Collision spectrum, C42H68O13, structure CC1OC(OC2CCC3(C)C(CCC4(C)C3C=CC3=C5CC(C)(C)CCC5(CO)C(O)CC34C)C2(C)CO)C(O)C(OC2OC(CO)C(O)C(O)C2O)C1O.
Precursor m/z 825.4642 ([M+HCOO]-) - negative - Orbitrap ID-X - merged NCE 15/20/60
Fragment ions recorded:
strong (>30%): 59.013 [C2H3O2-] 71.013 [C3H3O2-] 85.029 [C4H5O2-] 101.024 [C4H5O3-] 779.458 [C42H67O13-]
medium (5-30%): 73.029 [C3H5O2-] 83.013 [C4H3O2-] 89.024 [C3H5O3-] 97.029 [C5H5O2-] 99.008 [C4H3O3-] 99.045 [C5H7O2-] 109.029 [C6H5O2-] 113.024 [C5H5O3-] 127.039 [C6H7O3-] 145.050 [C6H9O4-] 387.180
